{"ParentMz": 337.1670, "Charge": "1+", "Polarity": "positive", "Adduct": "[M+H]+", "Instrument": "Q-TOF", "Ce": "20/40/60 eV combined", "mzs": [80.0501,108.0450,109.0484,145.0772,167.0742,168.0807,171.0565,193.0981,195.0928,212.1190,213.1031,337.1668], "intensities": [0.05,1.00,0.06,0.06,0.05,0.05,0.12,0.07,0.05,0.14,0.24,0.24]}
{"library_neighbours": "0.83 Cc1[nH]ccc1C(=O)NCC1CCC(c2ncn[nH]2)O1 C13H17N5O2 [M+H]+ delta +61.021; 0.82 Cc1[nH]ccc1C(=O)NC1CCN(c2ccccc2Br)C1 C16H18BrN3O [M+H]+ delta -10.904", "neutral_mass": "336.1586", "formula": "C19H20N4O2", "precursor_ion": "C19H21N4O2+", "smiles": "C1(NC(=O)c2cccn2C)CCOC1c1ccnn1-c1ccccc1"}
